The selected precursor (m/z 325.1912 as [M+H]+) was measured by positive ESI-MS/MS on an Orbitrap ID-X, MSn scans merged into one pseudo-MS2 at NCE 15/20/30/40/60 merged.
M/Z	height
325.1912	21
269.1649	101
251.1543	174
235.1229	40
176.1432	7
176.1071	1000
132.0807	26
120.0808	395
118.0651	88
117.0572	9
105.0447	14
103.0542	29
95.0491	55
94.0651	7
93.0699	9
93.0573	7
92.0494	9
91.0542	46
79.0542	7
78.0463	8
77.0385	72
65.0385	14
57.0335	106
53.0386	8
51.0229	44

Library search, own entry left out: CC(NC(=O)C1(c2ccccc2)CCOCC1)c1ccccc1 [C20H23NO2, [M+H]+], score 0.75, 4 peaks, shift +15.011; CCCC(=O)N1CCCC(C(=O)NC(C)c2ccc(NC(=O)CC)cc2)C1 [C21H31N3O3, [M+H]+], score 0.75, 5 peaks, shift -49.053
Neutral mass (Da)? 324.1838
Possible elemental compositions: C11H26FN6O2P (+0.1 ppm), C20H24N2O2 (+0.4 ppm), C10H22F2N8O2 (+1.7 ppm); 13 CHNOPSFCl formulas within 5 ppm
Formula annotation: C20H24N2O2
Note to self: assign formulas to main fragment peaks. 269.1649 C17H21N2O+; 251.1543 C17H19N2+; 176.1071 C11H14NO+; 120.0808 C8H10N+; 118.0651 C8H8N+; 91.0542 C7H7+; 77.0385 C6H5+; 57.0335 C3H5O+
2D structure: CCC(=O)N(CCN(C(=O)CC)c1ccccc1)c1ccccc1
